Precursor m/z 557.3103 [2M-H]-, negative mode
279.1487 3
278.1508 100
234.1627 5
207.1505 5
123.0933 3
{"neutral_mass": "279.1583", "formula": "C14H21N3O3", "smiles": "CC(C)(C)n1cc(C(=O)N2CCCCC2C(=O)O)cn1", "name": "1-(1-tert-butyl-1H-pyrazole-4-carbonyl)piperidine-2-carboxylic acid", "instrument": "Bruker timsTOF Pro 2", "collision_energy": "40 eV", "ccs": "232.9"}
